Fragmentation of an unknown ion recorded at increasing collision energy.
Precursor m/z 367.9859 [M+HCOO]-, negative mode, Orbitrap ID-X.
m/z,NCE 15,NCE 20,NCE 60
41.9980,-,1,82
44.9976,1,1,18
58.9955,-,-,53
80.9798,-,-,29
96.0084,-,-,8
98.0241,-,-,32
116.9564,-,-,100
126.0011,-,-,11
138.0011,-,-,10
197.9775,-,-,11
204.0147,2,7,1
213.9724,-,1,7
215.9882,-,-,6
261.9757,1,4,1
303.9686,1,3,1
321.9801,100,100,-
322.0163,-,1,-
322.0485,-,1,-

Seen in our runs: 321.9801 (C11H13ClNO2S3-) tops the low-energy scan, 116.9564 (C4H2ClS-) tops the high-energy scan.
{"fragments": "321.9801 C11H13ClNO2S3-; 197.9775 C8H5ClNOS-; 126.0011 C5H4NOS-; 116.9564 C4H2ClS-; 98.0241 C4H4NO2-; 80.9798 C4HS-; 58.9955 C2H3S-; 41.9980 CNO-", "formula": "C11H14ClNO2S3", "smiles": "O=C(NCC1(O)CSCCSC1)c1ccc(Cl)s1"}
